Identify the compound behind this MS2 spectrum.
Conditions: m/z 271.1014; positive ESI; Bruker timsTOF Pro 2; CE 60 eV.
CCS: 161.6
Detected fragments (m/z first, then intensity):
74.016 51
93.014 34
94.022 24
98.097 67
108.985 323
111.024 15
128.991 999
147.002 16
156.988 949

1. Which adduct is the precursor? [M+H]+
2. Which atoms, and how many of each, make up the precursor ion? C13H17ClFN2O+
3. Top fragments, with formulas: 128.991 C6H3ClF+; 98.097 C6H12N+; 93.014 C6H2F+
4. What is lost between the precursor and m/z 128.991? C7H14N2O
5. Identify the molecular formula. C13H16ClFN2O
6. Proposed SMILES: O=C(NCCC1CCNC1)c1ccc(Cl)cc1F
